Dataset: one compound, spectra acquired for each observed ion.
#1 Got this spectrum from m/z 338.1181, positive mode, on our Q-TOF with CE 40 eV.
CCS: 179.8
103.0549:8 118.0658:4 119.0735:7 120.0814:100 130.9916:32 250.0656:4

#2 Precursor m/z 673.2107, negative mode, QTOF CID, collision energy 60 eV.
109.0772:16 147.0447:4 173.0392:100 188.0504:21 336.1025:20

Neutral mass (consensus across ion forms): 337.1108 from 338.1181 as [M+H]+; 337.1090 from 673.2107 as [2M-H]-
Neutral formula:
C15H19N3O4S
For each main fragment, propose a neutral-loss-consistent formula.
from the [M+H]+ precursor, 130.9916 C3H3N2O2S+, 120.0814 C8H10N+, 119.0735 C8H9N+, 118.0658 C8H8N+, 103.0549 C8H7+
Tentative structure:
CC(C)n1cc(S(=O)(=O)NC(Cc2ccccc2)C(=O)O)cn1
